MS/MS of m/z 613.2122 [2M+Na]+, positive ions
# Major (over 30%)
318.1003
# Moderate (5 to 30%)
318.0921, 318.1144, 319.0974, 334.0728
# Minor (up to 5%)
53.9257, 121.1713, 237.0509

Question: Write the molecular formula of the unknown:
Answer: C12H17N5O2S
Question: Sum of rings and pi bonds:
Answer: 7
Question: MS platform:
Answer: Bruker timsTOF Pro 2
Question: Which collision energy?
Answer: 20 eV
Question: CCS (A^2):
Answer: 230.5
